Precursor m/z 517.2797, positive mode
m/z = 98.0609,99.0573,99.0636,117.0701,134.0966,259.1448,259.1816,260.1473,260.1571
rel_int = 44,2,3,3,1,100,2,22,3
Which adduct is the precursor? [2M+H]+. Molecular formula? C15H18N2O2. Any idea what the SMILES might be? CN1C(=O)CCC1C(=O)NC1Cc2ccccc2C1. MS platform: Bruker timsTOF Pro 2. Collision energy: stepped 20/40/60 eV. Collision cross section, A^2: 246.8.
